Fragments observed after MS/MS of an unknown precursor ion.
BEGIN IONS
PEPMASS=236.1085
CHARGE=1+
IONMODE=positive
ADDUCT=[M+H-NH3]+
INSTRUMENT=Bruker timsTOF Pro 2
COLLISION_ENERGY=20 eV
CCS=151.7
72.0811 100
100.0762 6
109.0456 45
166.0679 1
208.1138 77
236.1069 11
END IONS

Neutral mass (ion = [M+H-NH3]+): 236.1085 + 16.0193 = 252.1278 Da.
Elemental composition C13H17FN2O2 (+1.5 ppm, RDBE 6), picked from 12 formulas within 10 ppm.
Explaining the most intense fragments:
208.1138 C12H15FNO+, loss of carbon monoxide (CO)
109.0456 C7H6F+, loss of C6H9NO2; fluorobenzyl
100.0762 C5H10NO+, loss of C8H5FO
72.0811 C4H10N+, loss of C9H5FO2
Proposed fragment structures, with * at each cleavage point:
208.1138 *C(C)(C)CNC(=O)Cc1cccc(F)c1
109.0456 *Cc1cccc(F)c1
100.0762 *CC(C)(C)C(N)=O
72.0811 *NCC(*)(C)C
All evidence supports C13H17FN2O2 with the connectivity CC(C)(CNC(=O)Cc1cccc(F)c1)C(N)=O.
